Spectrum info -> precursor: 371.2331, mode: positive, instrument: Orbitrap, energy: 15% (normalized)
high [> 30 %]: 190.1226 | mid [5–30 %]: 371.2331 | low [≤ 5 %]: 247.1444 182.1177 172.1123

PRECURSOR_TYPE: [M+H]+
MolecularFormula: C22H30N2O3
Looking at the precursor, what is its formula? C22H31N2O3+
Assign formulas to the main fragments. 190.1226 C12H16NO+
Ring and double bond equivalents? 9
Annotation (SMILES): C(CC1CCCC1)C(=O)NCC(=O)N1CCCC2(C1)OCc1ccccc12
